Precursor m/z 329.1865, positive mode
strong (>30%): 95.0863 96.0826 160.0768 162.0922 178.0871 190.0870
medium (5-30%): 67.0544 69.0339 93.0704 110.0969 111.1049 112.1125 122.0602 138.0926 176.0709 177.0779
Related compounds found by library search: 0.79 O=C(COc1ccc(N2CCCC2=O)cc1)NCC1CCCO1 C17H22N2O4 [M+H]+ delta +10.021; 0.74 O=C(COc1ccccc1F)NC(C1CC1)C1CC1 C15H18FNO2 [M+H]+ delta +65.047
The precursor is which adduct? [M+H-CH3OH]+
Formulas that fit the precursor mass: C20H34ClFS (+0.2 ppm), C20H28N2O4 (+1.5 ppm), C18H33O5P (-3.1 ppm), C20H29ClN4 (-7.3 ppm); 40 CHNOPSFCl formulas within 10 ppm
Molecular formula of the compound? C20H28N2O4
SMILES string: CC1(C)C(NC(=O)COc2ccc(N3CCCC3=O)cc2)C(C)C1OC
Instrument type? Bruker timsTOF Pro 2
Which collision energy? 40 eV
Collision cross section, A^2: 189.4
